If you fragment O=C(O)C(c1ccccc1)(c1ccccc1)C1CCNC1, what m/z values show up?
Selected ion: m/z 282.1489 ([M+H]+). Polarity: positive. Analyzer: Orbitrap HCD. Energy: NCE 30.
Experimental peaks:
> 30 % | 167.0854 [C13H11+]
5–30 % | 68.0494 [C4H6N+] / 91.0542 [C7H7+] / 129.0697 [C10H9+] / 195.0803 [C14H11O+] / 236.1432 [C17H18N+] / 264.1380 [C18H18NO+] / 282.1487 [C18H20NO2+]
≤ 5 % | 69.0572 [C4H7N+] / 105.0334 [C7H5O+] / 132.0807 [C9H10N+] / 207.1168 [C16H15+]
